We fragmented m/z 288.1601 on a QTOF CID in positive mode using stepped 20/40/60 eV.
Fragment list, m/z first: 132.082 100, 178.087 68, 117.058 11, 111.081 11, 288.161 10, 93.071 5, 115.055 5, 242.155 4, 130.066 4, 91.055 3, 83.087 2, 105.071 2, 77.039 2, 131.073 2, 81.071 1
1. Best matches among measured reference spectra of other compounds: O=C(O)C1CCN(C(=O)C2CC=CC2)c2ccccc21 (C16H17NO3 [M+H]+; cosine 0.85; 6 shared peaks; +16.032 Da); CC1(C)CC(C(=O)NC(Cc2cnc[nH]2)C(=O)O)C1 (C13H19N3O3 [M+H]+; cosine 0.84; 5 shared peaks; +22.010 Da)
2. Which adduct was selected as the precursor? [M+H]+
3. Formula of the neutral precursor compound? C17H21NO3
4. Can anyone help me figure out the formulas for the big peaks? 178.087 C10H12NO2+; 132.082 C9H10N+; 117.058 C8H7N+
5. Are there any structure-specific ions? 91.055 = benzyl/tropylium, 77.039 = phenyl
6. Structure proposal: O=C(O)C1CCN(C(=O)CCC2CCC2)c2ccccc21
